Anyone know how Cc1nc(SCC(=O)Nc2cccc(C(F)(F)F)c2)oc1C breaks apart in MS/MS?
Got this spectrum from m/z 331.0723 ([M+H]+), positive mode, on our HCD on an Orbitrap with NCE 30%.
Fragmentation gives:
**>30%** 142.0320 [C6H8NOS+], 170.0271 [C7H8NO2S+]
**5-30%** 82.0648, 128.0162 [C5H6NOS+], 331.0735 [C14H14F3N2O2S+]
**<5%** 55.0540, 313.0627 [C14H12F3N2OS+]
